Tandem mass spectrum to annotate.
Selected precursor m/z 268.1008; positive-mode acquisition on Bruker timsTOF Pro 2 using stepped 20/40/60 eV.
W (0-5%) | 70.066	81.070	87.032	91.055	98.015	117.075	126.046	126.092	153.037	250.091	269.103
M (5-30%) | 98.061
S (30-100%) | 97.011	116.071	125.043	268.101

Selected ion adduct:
[M+H]+
What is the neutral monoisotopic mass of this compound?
267.0929
Assign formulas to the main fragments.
126.092 C7H12NO+, 125.043 C7H9S+, 116.071 C5H10NO2+, 98.061 C5H8NO+, 97.011 C5H5S+
Fragment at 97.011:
C5H5S+
Formula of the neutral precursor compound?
C13H17NO3S
Report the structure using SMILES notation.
CC(Cc1cccs1)C(=O)N1CCC(C(=O)O)C1
State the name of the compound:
1-[2-methyl-3-(thiophen-2-yl)propanoyl]pyrrolidine-3-carboxylic acid
